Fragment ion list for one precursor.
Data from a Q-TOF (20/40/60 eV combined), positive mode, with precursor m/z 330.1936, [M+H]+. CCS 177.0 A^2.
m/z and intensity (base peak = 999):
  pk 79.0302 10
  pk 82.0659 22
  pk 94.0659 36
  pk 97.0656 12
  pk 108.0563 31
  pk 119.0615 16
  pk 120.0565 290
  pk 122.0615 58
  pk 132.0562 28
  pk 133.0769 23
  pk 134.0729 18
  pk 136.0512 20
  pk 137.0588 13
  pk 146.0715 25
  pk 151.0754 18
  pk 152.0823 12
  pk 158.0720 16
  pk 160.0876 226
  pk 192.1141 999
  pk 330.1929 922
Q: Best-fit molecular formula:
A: C17H23N5O2
Q: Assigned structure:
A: COC1CC(CNCc2cc(C3CC3)no2)N(c2ccncn2)C1
